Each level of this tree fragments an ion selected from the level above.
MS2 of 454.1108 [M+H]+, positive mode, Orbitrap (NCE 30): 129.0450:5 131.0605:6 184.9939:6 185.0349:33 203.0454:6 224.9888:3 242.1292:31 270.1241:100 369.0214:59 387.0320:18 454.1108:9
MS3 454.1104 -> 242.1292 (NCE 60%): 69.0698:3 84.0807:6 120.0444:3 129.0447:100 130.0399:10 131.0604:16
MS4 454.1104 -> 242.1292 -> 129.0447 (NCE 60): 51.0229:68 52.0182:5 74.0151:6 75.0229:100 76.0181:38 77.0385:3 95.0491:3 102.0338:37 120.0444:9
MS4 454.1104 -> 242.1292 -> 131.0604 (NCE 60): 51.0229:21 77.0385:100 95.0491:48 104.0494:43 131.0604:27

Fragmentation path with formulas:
C22H21ClN5O2S+ -(C8H5ClN2OS)-> C14H16N3O+ -(C6H11NO)-> C8H5N2+
C22H21ClN5O2S+ -(C8H5ClN2OS)-> C14H16N3O+ -(C6H9NO)-> C8H7N2+
What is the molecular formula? C22H20ClN5O2S
Which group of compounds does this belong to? Indazoles
Translate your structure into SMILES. O=C(Cn1nc(C(=O)N2CCCCC2)c2ccccc21)Nc1nc2ccc(Cl)cc2s1
Compound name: N~1~-(6-CHLORO-1,3-BENZOTHIAZOL-2-YL)-2-[3-(PIPERIDINOCARBONYL)-1H-INDAZOL-1-YL]ACETAMIDE
